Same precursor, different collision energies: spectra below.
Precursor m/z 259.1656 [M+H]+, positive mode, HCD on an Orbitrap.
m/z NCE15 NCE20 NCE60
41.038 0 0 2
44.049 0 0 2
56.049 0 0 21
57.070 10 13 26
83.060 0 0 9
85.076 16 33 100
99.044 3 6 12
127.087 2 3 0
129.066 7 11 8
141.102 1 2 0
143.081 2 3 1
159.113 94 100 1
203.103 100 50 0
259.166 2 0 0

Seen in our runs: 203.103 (C8H15N2O4+) tops the low-energy scan, 85.076 (C4H9N2+) tops the high-energy scan.
Best-fit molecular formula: C12H22N2O4
Proposed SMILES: COC(=O)CC1CN(C(=O)OC(C)(C)C)CCN1
